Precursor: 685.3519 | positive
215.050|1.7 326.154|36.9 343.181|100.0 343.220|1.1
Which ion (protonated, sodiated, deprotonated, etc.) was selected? [2M+H]+. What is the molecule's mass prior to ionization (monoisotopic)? 342.1726. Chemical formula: C15H26N4O3S. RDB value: 5. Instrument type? Bruker timsTOF Pro 2. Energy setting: 40 eV. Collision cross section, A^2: 272.3.
